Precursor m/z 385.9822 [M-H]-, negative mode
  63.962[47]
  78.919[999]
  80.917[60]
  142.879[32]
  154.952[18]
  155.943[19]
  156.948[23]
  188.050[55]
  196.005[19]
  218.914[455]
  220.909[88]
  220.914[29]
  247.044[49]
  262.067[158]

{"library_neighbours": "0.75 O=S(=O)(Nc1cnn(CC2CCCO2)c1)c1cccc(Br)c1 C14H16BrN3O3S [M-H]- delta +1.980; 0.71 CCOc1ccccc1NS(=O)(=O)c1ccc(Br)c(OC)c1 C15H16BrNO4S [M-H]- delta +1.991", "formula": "C13H14BrN3O4S", "fragments": "262.067 C12H12N3O2S-; 218.914 C6H4BrO2S-; 188.050 C6H10N3O2S-; 78.919 Br-; 63.962 O2S-", "smiles": "c1cc(Br)c(S(=O)(=O)Nc2c(C)nn(C)c2C)cc1C(=O)O", "instrument": "Bruker timsTOF Pro 2", "collision_energy": "40 eV", "ccs": "171.8"}
